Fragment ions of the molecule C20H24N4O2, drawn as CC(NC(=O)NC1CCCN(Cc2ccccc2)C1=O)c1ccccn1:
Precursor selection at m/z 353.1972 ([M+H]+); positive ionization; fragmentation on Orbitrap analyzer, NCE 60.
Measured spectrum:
- high [> 30 %]: 106.0650 [C7H8N+], 91.0540 [C7H7+]
- mid [5–30 %]: 160.1123 [C11H14N+], 149.0710 [C8H9N2O+], 70.0649 [C4H8N+]
- low [≤ 5 %]: 96.0442 [C5H6NO+]
